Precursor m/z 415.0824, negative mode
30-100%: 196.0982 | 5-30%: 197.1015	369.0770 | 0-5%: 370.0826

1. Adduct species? [M+HCOO]-
2. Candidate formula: C17H20Cl2N2O3
3. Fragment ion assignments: 369.0770 C17H19Cl2N2O3-, 196.0982 C10H14NO3-
4. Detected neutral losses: CH2O2 (formic acid from the adduct) to 369.0770
5. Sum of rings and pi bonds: 8
6. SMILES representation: CC(NC(=O)C1CC(=O)N(c2cc(Cl)cc(Cl)c2)C1)C1CCCO1
7. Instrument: Bruker timsTOF Pro 2
8. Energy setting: 20 eV
9. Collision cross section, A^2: 198.5
